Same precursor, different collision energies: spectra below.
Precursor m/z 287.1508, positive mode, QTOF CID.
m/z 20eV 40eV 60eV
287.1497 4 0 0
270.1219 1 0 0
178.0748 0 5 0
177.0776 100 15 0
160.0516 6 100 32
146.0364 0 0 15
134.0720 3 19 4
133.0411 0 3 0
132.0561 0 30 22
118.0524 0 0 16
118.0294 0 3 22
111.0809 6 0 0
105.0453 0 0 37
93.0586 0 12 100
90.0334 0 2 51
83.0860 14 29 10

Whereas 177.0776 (C8H9N4O+) is the most intense fragment under gentle conditions, 93.0586 (C6H7N+) prevails under harsh ones.
Q: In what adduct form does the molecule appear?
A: [M+H]+
Q: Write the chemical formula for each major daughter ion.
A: 177.0776 C8H9N4O+; 160.0516 C8H6N3O+; 134.0720 C7H8N3+; 132.0561 C7H6N3+; 118.0524 C7H6N2+; 118.0294 C7H4NO+; 105.0453 C6H5N2+; 93.0586 C6H7N+
Q: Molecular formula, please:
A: C15H18N4O2
Q: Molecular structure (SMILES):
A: NC(=O)Nc1ccc(-c2noc(CC3CCCC3)n2)cc1
